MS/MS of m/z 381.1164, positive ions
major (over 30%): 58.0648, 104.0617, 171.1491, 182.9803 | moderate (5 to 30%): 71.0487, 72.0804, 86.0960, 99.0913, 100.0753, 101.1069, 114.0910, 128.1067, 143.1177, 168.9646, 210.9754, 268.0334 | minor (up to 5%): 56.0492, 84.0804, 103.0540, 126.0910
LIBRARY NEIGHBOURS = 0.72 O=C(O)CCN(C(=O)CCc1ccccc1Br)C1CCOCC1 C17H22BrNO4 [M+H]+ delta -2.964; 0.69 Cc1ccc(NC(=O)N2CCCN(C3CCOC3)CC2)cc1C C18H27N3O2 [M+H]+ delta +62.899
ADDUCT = [M+H]+
NEUTRAL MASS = 380.1099
FORMULA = C18H25BrN2O2
FRAGMENTS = 182.9803 C8H8Br+; 104.0617 C8H8+; 58.0648 C3H8N+
NAME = 3-(2-bromophenyl)-1-[4-(oxolan-3-yl)-1,4-diazepan-1-yl]propan-1-one
SMILES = C(=O)(CCc1ccccc1Br)N1CCCN(C2CCOC2)CC1
INSTRUMENT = Orbitrap ID-X
COLLISION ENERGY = NCE 60%
